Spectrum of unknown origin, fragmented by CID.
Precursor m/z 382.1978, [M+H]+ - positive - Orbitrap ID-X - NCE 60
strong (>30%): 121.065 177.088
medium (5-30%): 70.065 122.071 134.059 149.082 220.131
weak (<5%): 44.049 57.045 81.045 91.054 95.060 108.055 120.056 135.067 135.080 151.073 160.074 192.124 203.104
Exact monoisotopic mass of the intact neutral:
381.1913
What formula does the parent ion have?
C19H24N7O2+
Fragmentation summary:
220.131 C9H14N7+; 177.088 C7H9N6+; 121.065 C8H9O+; 70.065 C4H8N+
Give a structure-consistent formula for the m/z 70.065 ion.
C4H8N+
Loss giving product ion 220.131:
C10H10O2
Which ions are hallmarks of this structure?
121.065 = methoxybenzyl
What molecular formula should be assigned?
C19H23N7O2
How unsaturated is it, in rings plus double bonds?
12
Detected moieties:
amide; methoxy; benzene ring; piperazine; pyrimidine
Predicted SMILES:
COc1ccc(CCC(=O)N2CCN(c3ncnc4c3nnn4C)CC2)cc1
